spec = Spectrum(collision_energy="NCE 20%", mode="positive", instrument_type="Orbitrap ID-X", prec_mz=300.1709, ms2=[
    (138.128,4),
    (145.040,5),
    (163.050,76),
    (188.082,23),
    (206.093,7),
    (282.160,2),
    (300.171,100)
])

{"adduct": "[M+H]+", "formula": "C17H21N3O2", "smiles": "O=C(c1cccc2[nH]cnc12)N1CCOCC2(CCCC2)C1"}
